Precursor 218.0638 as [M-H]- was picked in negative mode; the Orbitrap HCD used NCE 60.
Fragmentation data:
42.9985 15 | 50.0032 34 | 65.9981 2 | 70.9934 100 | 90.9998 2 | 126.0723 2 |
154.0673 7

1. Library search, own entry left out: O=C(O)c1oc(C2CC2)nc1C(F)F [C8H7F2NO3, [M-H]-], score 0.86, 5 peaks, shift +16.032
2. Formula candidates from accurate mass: C9H11F2NO3 (+1.7 ppm), C7H13F4NS (+2.7 ppm), C12H13NOS (-3.2 ppm), C6H12F3NO4 (-3.5 ppm), C5H10FN7S (+3.8 ppm)
3. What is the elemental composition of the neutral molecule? C9H11F2NO3
4. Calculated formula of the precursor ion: C9H10F2NO3-
5. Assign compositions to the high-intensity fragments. 154.0673 C8H9FNO-
6. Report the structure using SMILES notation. CC(C)(C)c1nc(C(F)F)c(C(=O)O)o1
